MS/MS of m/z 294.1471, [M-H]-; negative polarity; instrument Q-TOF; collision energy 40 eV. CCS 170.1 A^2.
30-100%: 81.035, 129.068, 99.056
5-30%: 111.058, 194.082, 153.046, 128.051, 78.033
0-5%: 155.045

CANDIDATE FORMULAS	C11H22FN3O5 (+0.1 ppm), C14H21N3O4 (+4.0 ppm), C14H21F4NO (-5.3 ppm), C15H22FN3S (+8.6 ppm); 20 CHNOPSFCl formulas within 10 ppm
FORMULA	C14H21N3O4
PRECURSOR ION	C14H20N3O4-
SMILES	CCc1noc(CC)c1CC(=O)N1CCOCC1C(N)=O
